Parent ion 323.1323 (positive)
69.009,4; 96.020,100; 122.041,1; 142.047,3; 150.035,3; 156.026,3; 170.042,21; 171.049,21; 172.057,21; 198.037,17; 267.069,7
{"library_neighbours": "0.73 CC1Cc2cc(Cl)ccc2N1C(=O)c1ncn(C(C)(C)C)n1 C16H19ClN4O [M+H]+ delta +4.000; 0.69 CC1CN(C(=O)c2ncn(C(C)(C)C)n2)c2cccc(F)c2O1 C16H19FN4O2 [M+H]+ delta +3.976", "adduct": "[M+H]+", "formula": "C15H16F2N4O2", "fragments": "267.069 C11H9F2N4O2+; 198.037 C9H6F2NO2+; 172.057 C8H8F2NO+; 170.042 C8H6F2NO+", "rdbe": "9", "smiles": "CC(C)(C)n1cnc(C(=O)N2CCOc3c2ccc(F)c3F)n1", "instrument": "Bruker timsTOF Pro 2", "collision_energy": "40 eV", "ccs": "173.6"}
